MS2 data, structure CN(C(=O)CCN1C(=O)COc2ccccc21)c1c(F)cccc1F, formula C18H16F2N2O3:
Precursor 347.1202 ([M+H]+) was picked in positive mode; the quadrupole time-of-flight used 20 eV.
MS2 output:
134.061 / 33, 162.056 / 372, 204.066 / 999 C11H10NO3+, 347.122 / 24 C18H17F2N2O3+
CCS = 174.8
